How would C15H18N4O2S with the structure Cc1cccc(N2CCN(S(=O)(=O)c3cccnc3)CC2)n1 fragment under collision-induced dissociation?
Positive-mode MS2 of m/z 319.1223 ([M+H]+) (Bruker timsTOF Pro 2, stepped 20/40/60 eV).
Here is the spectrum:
80.050 4 C5H6N+
81.058 4
92.050 16 C6H6N+
94.066 3 C6H8N+
108.069 19 C6H8N2+
109.077 48 C6H9N2+
121.077 24 C7H9N2+
133.077 7 C8H9N2+
135.092 15 C8H11N2+
147.092 8 C9H11N2+
174.103 2 C10H12N3+
175.111 3
176.119 3 C10H14N3+
319.123 100 C15H19N4O2S+
